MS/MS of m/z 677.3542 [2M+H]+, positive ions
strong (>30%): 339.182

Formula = C19H22N4O2
Fragments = 339.182 C19H23N4O2+
Rdbe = 11
Instrument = Bruker timsTOF Pro 2
Collision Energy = 20 eV
Ccs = 266.1
